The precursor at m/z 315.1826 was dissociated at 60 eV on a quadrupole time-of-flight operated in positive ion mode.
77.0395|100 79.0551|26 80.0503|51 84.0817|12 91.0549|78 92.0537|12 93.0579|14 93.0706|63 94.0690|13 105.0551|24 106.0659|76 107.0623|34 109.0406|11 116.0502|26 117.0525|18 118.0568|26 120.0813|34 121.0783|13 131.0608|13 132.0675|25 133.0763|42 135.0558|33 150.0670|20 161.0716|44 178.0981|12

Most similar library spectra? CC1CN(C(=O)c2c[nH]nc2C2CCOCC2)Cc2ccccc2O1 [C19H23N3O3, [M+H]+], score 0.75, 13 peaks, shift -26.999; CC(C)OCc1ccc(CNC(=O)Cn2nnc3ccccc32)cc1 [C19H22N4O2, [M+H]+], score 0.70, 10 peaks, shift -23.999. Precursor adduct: [M+H]+. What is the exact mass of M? 314.1743. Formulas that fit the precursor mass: C17H22N4O2 (+3.3 ppm), C11H24F2N4O4 (-3.9 ppm), C14H23F5N2 (-9.0 ppm), C10H27FN6S2 (+9.7 ppm); 27 CHNOPSFCl formulas within 10 ppm. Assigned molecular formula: C17H22N4O2. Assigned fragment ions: 161.0716 C9H9N2O+; 106.0659 C7H8N+; 93.0706 C7H9+; 91.0549 C7H7+; 77.0395 C6H5+. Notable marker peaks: 91.0549 = benzyl/tropylium, 77.0395 = phenyl. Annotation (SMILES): O=C(NCc1ccccc1CO)c1cn[nH]c1C1CCCCN1.
